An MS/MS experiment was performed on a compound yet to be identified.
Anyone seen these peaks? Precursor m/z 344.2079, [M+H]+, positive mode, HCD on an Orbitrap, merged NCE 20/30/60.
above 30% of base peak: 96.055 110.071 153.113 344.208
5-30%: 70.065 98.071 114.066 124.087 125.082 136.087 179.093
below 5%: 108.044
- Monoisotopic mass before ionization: 343.2008
- Looking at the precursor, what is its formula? C18H26N5O2+
- Label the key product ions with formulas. 179.093 C8H11N4O+; 153.113 C7H13N4+; 124.087 C6H10N3+; 110.071 C5H8N3+; 96.055 C4H6N3+
- Formula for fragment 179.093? C8H11N4O+
- What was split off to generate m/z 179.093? C10H15NO
- what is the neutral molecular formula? C18H25N5O2
- How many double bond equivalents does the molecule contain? 9
- Substructures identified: aniline nitrogen; urea; benzene ring; pyrazole
- Connectivity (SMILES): CCC(C)Oc1ccc(NC(=O)N2CCCn3nc(N)cc3C2)cc1
